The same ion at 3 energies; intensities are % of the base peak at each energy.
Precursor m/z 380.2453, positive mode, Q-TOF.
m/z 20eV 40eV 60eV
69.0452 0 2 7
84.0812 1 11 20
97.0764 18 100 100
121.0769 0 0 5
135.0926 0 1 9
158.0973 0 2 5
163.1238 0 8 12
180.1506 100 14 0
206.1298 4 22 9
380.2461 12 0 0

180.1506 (C10H18N3+) rules the low-energy spectrum, and 97.0764 (C5H9N2+) rules the high-energy one.
Adduct: [M+H]+
Fragments: 206.1298 C11H16N3O+, 180.1506 C10H18N3+, 163.1238 C10H15N2+, 97.0764 C5H9N2+, 84.0812 C5H10N+
Formula: C22H29N5O
Smiles: C(=O)(NCCc1c[nH]c2cccc(C)c12)N1CCCCC1c1nccn1CC
